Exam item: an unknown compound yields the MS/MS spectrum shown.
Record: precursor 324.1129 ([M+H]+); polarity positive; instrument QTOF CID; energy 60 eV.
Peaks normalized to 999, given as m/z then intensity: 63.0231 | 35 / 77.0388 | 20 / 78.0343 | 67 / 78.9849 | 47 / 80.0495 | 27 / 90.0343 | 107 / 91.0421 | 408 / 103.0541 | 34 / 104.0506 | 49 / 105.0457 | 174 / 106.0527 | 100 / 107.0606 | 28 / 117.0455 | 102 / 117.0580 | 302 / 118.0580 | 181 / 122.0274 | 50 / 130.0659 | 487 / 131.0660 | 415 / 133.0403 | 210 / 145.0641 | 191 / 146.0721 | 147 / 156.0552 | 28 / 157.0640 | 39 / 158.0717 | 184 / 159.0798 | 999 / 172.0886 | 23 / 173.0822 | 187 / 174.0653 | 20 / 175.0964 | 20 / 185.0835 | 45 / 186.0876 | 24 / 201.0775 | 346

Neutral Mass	323.1052
Precursor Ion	C13H18N5O3S+
Fragments	201.0775 C10H9N4O+, 173.0822 C9H9N4+, 158.0717 C9H8N3+, 133.0403 C7H5N2O+, 91.0421 C6H5N+
Formula	C13H17N5O3S
Rdbe	8
Groups	amide, sulfonamide, pyridine, pyrazole
Smiles	O=C(CN(C)S(C)(=O)=O)NCc1ccnc(-n2cccn2)c1
